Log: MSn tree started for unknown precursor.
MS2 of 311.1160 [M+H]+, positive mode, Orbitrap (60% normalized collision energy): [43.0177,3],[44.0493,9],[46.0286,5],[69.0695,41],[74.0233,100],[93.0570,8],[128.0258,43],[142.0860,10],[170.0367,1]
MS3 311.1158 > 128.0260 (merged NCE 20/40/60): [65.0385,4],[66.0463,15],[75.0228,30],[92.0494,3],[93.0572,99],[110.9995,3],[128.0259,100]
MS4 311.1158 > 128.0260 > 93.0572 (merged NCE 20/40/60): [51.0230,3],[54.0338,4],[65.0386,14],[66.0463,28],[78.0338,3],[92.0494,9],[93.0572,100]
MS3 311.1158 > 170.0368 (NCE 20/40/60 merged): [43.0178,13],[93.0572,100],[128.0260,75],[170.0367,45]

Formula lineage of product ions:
C15H20ClN2O3+ -(C9H13NO3)-> C6H7ClN+ -(Cl)-> C6H7N+
C15H20ClN2O3+ -(C7H11NO2)-> C8H9ClNO+
Formula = C15H19ClN2O3
Smiles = O=C(CC(NC1CCCC1)C(=O)O)Nc1cccc(Cl)c1
